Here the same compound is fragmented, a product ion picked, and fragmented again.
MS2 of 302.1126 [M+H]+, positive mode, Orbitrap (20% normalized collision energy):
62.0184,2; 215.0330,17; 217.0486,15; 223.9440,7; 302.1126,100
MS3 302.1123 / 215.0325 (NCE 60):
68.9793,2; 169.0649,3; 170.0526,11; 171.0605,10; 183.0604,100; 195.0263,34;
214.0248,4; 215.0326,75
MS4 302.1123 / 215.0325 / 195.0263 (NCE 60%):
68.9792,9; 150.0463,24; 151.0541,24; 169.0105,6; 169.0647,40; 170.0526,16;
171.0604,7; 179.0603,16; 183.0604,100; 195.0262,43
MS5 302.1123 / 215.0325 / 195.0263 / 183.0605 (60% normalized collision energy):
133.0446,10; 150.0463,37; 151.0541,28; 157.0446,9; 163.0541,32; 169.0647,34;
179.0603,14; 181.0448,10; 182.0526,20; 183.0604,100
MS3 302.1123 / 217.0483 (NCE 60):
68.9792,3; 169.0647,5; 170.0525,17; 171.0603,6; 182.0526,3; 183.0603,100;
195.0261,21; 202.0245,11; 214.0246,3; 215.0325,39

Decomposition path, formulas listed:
C16H17FN3S+, minus C3H9N3 gives C13H8FS+, minus FH gives C13H7S+
C16H17FN3S+, minus C3H7N3 gives C13H10FS+
FORMULA	C16H16FN3S
SMILES	Fc1ccc(Sc2ccccc2CNC2=NCCN2)cc1
